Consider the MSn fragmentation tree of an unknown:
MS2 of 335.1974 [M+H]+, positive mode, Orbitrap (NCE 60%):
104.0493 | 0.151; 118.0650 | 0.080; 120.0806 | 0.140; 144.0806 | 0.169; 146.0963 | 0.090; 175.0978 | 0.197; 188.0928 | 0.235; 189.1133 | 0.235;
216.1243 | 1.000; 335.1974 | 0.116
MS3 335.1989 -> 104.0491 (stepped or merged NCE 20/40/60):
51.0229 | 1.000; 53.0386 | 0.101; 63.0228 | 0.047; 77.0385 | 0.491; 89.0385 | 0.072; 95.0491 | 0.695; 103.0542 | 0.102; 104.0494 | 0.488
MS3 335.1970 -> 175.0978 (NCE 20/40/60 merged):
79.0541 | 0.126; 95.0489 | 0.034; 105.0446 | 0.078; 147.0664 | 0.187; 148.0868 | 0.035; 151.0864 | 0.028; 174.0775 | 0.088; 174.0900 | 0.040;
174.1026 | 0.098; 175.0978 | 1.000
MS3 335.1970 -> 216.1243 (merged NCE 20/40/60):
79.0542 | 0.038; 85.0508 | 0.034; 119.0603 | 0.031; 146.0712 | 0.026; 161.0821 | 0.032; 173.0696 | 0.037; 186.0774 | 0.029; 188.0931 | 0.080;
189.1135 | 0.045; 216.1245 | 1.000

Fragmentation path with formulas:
C19H23N6+ -(C12H17N5)-> C7H6N+
C19H23N6+ -(C10H12N2)-> C9H11N4+
C19H23N6+ -(C8H9N)-> C11H14N5+
{"formula": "C19H22N6", "smiles": "c1ccc(N2CCN(c3c4c(nc5ncnn35)CCCC4)CC2)cc1"}
